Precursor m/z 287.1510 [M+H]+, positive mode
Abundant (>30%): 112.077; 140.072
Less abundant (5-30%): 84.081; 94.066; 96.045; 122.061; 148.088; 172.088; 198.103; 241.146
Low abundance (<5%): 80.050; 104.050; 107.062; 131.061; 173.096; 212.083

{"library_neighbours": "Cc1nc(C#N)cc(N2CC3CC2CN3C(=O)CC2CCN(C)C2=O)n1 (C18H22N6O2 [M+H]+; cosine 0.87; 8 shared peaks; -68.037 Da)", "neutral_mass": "286.1430", "formula": "C15H18N4O2", "smiles": "Cc1n[nH]c2cc(NC(=O)CC3CCN(C)C3=O)ccc12", "instrument": "Bruker timsTOF Pro 2", "collision_energy": "40 eV", "ccs": "172.7"}
